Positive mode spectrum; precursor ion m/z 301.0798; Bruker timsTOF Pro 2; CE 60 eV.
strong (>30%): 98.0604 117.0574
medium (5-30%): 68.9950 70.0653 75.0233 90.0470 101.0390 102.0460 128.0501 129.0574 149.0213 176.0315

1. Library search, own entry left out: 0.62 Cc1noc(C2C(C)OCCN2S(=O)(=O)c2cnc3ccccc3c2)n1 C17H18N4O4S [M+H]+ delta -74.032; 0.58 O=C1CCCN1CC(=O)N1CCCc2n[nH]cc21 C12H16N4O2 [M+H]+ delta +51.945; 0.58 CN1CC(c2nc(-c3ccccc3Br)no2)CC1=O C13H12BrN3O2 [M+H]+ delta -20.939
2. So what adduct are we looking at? [M+H]+
3. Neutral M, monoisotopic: 300.0722
4. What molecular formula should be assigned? C13H11F3N2O3
5. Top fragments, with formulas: 176.0315 C7H5F3NO+; 98.0604 C5H8NO+; 75.0233 C6H3+; 70.0653 C4H8N+; 68.9950 CF3+
6. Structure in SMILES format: Cc1nc(C)c(C(=O)Nc2ccc(OC(F)(F)F)cc2)o1
